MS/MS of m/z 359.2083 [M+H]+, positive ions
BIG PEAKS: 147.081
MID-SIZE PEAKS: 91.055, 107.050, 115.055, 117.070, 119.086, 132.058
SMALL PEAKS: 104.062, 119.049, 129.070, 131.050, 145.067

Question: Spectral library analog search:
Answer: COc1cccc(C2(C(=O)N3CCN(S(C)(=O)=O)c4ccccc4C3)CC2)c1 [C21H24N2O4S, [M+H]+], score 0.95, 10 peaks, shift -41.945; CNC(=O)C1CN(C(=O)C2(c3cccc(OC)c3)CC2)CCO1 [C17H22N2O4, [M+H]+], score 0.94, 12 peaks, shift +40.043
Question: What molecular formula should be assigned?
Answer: C19H26N4O3
Question: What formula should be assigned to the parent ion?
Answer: C19H27N4O3+
Question: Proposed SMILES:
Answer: CCn1c(C2CC(OC)CN2CC=Cc2ccccc2OC)n[nH]c1=O
Question: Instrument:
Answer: Bruker timsTOF Pro 2
Question: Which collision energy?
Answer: 40 eV
Question: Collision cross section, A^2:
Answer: 188.0
